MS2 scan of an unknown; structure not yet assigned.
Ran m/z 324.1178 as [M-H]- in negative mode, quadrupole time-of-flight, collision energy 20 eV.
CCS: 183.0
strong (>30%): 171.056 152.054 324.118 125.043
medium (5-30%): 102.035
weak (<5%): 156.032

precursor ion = C18H18N3OS-
fragments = 171.056 C10H7N2O-; 152.054 C8H10NS-; 102.035 C7H4N-
formula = C18H19N3OS
smiles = c1cc(C#N)ccc1C(C)NC(=O)c1scnc1C1CCCC1
